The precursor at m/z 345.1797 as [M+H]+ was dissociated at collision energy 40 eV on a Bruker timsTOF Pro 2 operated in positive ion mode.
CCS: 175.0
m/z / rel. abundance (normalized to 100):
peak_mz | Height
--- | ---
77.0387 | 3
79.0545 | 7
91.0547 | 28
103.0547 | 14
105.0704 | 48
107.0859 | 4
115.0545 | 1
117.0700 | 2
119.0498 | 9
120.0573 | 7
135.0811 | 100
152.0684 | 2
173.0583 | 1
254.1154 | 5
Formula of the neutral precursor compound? C17H23F3N2O2
What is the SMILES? C1(C(F)(F)F)CCC(NC(C)=O)CN1Cc1ccc(COC)cc1
